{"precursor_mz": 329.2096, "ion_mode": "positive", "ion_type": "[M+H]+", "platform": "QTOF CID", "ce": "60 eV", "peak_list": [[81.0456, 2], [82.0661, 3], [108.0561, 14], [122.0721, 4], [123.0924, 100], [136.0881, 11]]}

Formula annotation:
C17H24N6O
Structure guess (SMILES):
Cc1nn(C)c(C)c1CC(=O)N1CCCN(c2cccnn2)CC1
